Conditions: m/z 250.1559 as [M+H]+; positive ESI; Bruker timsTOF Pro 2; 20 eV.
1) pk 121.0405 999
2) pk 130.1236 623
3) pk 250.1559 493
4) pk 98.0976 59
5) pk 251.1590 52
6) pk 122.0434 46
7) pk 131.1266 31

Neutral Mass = 249.1477
Candidate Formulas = C10H20FN3O3 (-1.0 ppm), C11H24NO3P (-3.0 ppm), C13H19N3O2 (+3.6 ppm), C12H24ClNO2 (-3.7 ppm), C8H20ClN7 (+7.0 ppm); 6 CHNOPSFCl formulas within 10 ppm
Formula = C13H19N3O2
Precursor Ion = C13H20N3O2+
Rdbe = 6
Smiles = COCC1CCCN(C(=O)Nc2cccnc2)C1
Name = 3-(methoxymethyl)-N-(pyridin-3-yl)piperidine-1-carboxamide
